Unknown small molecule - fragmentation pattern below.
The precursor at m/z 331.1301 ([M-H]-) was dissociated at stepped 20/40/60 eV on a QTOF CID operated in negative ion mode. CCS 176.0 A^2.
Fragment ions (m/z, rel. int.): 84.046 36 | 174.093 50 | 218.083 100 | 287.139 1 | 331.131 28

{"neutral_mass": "332.1372", "precursor_ion": "C17H19N2O5-", "fragments": "218.083 C12H12NO3-, 174.093 C11H12NO-, 84.046 C4H6NO-", "formula": "C17H20N2O5", "rdbe": "9", "groups": "carboxylic acid; amide; lactam; benzene ring; morpholine", "smiles": "O=C(O)C1COCCN1C(=O)c1cccc(CN2CCCC2=O)c1"}
